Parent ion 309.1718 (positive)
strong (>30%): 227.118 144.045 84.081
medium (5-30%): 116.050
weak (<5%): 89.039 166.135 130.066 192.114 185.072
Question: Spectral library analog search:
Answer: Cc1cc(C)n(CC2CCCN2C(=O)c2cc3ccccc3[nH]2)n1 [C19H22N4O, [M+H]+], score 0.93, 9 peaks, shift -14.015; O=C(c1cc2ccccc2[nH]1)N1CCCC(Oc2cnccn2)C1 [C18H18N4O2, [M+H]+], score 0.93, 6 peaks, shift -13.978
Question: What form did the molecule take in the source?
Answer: [M+H]+
Question: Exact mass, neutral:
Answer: 308.1637
Question: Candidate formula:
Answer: C18H20N4O
Question: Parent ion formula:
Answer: C18H21N4O+
Question: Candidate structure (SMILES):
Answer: N1(C(=O)c2cc3ccccc3[nH]2)CCCC1Cn1cc(C)cn1
Question: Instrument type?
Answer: Bruker timsTOF Pro 2
Question: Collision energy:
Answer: 40 eV
Question: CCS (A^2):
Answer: 175.5
